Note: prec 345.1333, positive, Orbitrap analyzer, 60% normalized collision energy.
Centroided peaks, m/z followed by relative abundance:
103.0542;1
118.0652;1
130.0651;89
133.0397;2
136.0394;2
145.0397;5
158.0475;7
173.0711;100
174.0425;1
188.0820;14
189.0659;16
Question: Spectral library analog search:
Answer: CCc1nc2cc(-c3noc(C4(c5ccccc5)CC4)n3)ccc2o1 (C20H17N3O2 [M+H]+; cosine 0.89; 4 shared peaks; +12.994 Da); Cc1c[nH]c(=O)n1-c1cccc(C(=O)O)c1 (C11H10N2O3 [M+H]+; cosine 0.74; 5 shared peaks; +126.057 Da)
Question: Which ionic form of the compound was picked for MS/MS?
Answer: [M+H]+
Question: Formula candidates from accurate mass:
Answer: C12H23ClF2N4OS (+3.2 ppm), C18H15F3N4 (+3.3 ppm), C12H17F5N4O2 (-3.3 ppm), C20H16N4O2 (-3.8 ppm), C16H12N10 (+4.0 ppm); 39 CHNOPSFCl formulas within 5 ppm
Question: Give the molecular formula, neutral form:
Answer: C20H16N4O2
Question: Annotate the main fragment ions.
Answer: 188.0820 C10H10N3O+; 130.0651 C9H8N+
Question: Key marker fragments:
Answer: 130.0651 = indolylmethyl (quinolinium)
Question: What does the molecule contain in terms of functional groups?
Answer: benzene ring; indole
Question: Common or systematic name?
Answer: 2-ETHYL-5-{5-[(1H-INDOL-3-YL)METHYL]-1,2,4-OXADIAZOL-3-YL}-1,3-BENZOXAZOLE
Question: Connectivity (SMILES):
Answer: CCc1nc2cc(-c3noc(Cc4c[nH]c5ccccc45)n3)ccc2o1
